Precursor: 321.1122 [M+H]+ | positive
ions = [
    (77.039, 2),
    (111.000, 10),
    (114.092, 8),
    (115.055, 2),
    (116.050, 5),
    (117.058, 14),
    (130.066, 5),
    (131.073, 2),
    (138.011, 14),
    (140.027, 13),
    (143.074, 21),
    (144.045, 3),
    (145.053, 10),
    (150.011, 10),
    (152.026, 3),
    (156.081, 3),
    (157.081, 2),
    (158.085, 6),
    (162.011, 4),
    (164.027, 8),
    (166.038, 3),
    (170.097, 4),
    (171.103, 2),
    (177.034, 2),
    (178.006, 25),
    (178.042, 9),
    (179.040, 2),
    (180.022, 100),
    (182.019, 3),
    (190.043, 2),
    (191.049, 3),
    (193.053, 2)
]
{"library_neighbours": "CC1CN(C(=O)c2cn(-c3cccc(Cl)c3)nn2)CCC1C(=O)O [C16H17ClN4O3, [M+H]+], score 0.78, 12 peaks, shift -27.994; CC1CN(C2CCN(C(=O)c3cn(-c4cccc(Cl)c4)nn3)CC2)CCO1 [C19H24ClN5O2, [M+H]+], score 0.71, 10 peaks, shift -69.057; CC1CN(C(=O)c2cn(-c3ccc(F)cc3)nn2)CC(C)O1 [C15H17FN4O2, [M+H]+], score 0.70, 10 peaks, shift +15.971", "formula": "C15H17ClN4O2", "smiles": "C1CN(C(=O)c2cn(-c3cccc(Cl)c3)nn2)C(C)CCO1", "instrument": "Bruker timsTOF Pro 2", "collision_energy": "40 eV"}
